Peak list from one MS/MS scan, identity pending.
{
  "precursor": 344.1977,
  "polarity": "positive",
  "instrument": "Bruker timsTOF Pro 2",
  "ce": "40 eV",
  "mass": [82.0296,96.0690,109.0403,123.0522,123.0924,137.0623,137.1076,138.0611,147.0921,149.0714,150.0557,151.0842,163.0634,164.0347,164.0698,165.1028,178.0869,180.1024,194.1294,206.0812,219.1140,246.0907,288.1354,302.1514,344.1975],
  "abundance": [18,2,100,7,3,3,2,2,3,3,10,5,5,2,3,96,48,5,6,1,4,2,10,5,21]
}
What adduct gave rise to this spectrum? [M+H]+. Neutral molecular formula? C19H25N3O3. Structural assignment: COc1ccc2c(c1)N(C(=O)c1cn(C)nc1C(C)(C)C)CC(C)O2. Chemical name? 4-(3-tert-butyl-1-methyl-1H-pyrazole-4-carbonyl)-6-methoxy-2-methyl-3,4-dihydro-2H-1,4-benzoxazine.
